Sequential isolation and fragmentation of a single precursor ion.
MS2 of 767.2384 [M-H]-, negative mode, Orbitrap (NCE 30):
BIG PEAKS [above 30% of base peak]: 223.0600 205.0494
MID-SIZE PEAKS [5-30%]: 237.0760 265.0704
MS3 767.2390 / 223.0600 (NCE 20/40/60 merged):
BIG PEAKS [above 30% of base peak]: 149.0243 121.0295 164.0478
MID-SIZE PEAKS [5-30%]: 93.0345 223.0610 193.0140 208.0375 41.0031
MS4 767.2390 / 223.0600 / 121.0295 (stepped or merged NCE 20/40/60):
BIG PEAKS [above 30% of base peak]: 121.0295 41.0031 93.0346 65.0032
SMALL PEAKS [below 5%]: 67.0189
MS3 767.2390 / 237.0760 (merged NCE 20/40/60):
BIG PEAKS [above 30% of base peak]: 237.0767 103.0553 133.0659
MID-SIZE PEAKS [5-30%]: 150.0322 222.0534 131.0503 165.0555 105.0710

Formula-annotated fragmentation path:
C35H43O19-, minus C24H32O14 gives C11H11O5-, minus C4H6O3 gives C7H5O2-
C35H43O19-, minus C23H30O14 gives C12H13O5-
{"formula": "C35H44O19", "smiles": "COc1cc(C=CC(=O)OCC2OC(OC3(CO)OC(CO)C(O)C3OC(=O)C=Cc3cc(OC)c(OC)c(OC)c3)C(O)C(O)C2O)cc(OC)c1O", "name": "Tenuifoliside C"}
